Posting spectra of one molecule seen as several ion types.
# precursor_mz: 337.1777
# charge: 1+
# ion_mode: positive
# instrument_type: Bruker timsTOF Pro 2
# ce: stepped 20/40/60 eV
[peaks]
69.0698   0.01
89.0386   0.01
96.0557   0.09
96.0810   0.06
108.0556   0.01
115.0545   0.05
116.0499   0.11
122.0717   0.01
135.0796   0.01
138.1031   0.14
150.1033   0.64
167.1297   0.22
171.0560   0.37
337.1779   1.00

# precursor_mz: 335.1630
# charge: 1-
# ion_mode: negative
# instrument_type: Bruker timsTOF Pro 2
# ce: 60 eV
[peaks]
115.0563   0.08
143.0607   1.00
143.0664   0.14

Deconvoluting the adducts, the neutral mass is 336.1704 from 337.1777 as [M+H]+; 336.1703 from 335.1630 as [M-H]-.
Question: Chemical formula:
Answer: C18H20N6O
Question: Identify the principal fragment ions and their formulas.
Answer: from the [M+H]+ precursor, 171.0560 C10H7N2O+, 167.1297 C8H15N4+, 150.1033 C8H12N3+, 138.1031 C7H12N3+, 96.0557 C4H6N3+
Question: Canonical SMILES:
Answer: c1(C(=O)NCc2nnc3n2CCCCC3)cc(-c2ccccc2)[nH]n1
